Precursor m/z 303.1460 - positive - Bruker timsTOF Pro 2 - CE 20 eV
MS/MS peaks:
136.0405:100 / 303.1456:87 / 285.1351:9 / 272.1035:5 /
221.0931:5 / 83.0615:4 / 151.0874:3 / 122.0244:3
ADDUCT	[M+H]+
FORMULA	C15H18N4O3
SMILES	COc1ncccc1C(=O)NC1CC(O)C1n1cc(C)cn1
